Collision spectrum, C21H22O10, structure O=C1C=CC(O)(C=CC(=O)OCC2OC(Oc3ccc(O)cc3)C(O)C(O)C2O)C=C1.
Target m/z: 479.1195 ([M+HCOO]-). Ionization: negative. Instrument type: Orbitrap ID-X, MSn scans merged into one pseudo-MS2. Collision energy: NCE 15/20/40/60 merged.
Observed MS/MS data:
68.9981/41 "C3HO2-" | 108.0216/271 "C6H4O2-" | 109.0293/1000 "C6H5O2-" | 117.0345/27 "C8H5O-" | 133.0294/33 "C8H5O2-"
151.0400/26 "C8H7O3-" | 161.0243/114 "C9H5O3-" | 179.0347/441 "C9H7O4-" | 323.0751/162 | 433.1118/241 "C21H21O10-"
